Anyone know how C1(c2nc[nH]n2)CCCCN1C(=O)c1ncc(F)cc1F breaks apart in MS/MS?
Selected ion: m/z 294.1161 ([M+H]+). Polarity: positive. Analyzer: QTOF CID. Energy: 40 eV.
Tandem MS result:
82.040 (3, C3H4N3+), 84.082 (13, C5H10N+), 92.050 (6, C6H6N+), 96.056 (4), 108.056 (16), 109.077 (5), 110.062 (2), 114.016 (85, C5H2F2N+), 116.031 (3, C5H4F2N+), 120.056 (6, C6H6N3+), 121.064 (7), 124.087 (4, C6H10N3+), 132.026 (6), 134.072 (4), 136.088 (52), 142.010 (100, C6H2F2NO+), 160.021 (2, C9H3FNO+), 171.037 (2, C7H5F2N2O+), 225.084 (6, C11H11F2N2O+)
Ion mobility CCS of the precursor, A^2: 162.2
